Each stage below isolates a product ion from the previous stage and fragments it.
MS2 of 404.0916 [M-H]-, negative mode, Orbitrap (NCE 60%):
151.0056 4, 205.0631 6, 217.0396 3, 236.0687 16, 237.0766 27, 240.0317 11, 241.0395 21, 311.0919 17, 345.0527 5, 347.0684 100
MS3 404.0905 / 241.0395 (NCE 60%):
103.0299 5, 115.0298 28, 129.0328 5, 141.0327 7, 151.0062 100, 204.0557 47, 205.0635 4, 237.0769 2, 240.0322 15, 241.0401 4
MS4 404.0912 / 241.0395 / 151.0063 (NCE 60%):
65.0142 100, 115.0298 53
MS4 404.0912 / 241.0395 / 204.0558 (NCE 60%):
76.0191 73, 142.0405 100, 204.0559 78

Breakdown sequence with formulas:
C21H15ClN5O2-, minus C7H12ClO2 gives C14H3N5-
Which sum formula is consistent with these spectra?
C21H16ClN5O2
2D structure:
N(C)C(=O)c1cc(C(=O)c2ccc3nc(Nc4ccc(Cl)cc4)[nH]c3c2)ccn1
Compound:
4-{2-[(4-CHLOROPHENYL)AMINO]-1H-1,3-BENZODIAZOLE-5-CARBONYL}-N-METHYLPYRIDINE-2-CARBOXAMIDE
